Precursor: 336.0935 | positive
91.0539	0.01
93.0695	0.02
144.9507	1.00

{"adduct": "[M+H]+", "neutral_mass": "335.0859", "candidate_formulas": "C10H17ClF3N3O4 (+0.8 ppm), C16H18ClN3OS (+0.9 ppm), C13H13N5O6 (-1.1 ppm), C9H9F4N9O (-1.2 ppm), C12H21Cl2F2NO3 (-1.3 ppm); 38 CHNOPSFCl formulas within 5 ppm", "formula": "C16H18ClN3OS", "smiles": "Cc1cnn(C2CC3CCC(C2)N3C(=O)c2ccc(Cl)s2)c1", "instrument": "Orbitrap ID-X", "collision_energy": "60% (normalized)"}
